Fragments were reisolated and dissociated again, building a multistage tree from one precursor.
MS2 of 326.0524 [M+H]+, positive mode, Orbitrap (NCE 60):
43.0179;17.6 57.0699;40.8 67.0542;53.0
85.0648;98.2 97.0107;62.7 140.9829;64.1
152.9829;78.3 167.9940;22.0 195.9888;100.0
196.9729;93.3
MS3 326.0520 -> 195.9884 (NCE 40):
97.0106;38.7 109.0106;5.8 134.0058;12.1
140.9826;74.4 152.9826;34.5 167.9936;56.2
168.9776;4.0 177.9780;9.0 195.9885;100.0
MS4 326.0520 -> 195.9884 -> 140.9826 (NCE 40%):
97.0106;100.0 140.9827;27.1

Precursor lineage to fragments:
C14H16NO4S2+ -(C6H10O3)-> C8H6NOS2+ -(C2HNO)-> C6H5S2+
- Proposed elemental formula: C14H15NO4S2
- Translate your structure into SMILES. O=C(O)c1sc2ccsc2c1CNC(=O)C1CCCCO1
